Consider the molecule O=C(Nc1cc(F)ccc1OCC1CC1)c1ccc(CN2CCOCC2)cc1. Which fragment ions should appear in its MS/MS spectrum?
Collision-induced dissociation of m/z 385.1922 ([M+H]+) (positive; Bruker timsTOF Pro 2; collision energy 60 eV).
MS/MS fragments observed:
89.0388	22 "C7H5+"
90.0467	84 "C7H6+"
115.0544	14 "C9H7+"
116.0621	12 "C9H8+"
118.0419	56 "C8H6O+"
128.0624	13 "C10H8+"
129.0698	11 "C10H9+"
170.0536	10
178.0657	10
186.0716	14 "C12H9FN+"
198.0718	23 "C13H9FN+"
225.0594	42 "C14H8FNO+"
226.0670	100 "C14H9FNO+"
242.0626	13 "C14H9FNO2+"
CCS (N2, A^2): 207.1
